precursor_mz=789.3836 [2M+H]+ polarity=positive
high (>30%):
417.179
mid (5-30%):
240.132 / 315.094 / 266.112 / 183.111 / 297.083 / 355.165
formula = C23H26N2O4
fragments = 355.165 C20H23N2O4+
smiles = CCN1C(=O)CCc2cc(NC(=O)COc3cccc4c3OC(C)(C)C4)ccc21
instrument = Bruker timsTOF Pro 2
collision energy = 20/40/60 eV combined
ccs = 269.3
